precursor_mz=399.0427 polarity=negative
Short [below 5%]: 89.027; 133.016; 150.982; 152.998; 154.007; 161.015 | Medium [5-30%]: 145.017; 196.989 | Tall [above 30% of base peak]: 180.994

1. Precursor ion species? [M-H]-
2. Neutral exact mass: 400.0496
3. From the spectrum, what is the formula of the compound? C16H17ClN2O6S
4. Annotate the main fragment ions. 154.007 C7H5ClNO-
5. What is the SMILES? COCCN(Cc1ccco1)S(=O)(=O)c1cc2c(cc1Cl)NC(=O)CO2
6. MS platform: Bruker timsTOF Pro 2
7. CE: 60 eV
8. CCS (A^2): 186.7
